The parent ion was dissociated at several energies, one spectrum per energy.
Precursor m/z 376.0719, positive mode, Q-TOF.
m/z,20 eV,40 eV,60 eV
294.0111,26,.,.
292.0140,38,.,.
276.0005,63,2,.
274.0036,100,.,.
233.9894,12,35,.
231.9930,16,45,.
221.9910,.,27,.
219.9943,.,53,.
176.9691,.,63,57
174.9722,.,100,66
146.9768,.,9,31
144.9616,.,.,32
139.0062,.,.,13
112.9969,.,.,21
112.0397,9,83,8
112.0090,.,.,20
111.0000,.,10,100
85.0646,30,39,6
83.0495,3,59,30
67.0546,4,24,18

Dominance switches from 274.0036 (C11H10Cl2NO3+) to 111.0000 (C6H4Cl+) across the collision energy range.
Q: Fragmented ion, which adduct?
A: [M+H]+
Q: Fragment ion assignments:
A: 292.0140 C11H12Cl2NO4+; 274.0036 C11H10Cl2NO3+; 231.9930 C9H8Cl2NO2+; 174.9722 C7H5Cl2O+; 146.9768 C6H5Cl2+; 144.9616 C6H3Cl2+; 112.0397 C5H6NO2+; 112.0090 C6H5Cl+
Q: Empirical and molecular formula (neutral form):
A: C16H19Cl2NO5
Q: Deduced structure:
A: O=C(O)CCN(C(=O)COc1cc(Cl)ccc1Cl)C1CCOCC1
